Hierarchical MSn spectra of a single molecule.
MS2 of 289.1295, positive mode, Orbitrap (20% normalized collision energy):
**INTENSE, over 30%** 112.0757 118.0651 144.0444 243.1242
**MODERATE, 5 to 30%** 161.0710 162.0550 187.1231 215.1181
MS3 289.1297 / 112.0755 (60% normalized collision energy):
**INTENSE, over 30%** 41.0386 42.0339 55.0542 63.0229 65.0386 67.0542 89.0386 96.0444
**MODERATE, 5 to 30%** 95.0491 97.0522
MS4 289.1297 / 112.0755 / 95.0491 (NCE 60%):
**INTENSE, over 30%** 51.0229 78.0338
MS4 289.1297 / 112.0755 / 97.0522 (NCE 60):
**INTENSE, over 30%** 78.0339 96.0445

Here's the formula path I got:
C14H17N4O3+, minus C8H7N3O2 gives C6H10NO+, minus H3N gives C6H7O+
C14H17N4O3+, minus C8H7N3O2 gives C6H10NO+, minus CH3 gives C5H7NO+
What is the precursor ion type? [M+H]+. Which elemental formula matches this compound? C14H16N4O3. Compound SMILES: CC(C)C(NC(=O)c1cn(-c2ccccc2)nn1)C(=O)O.
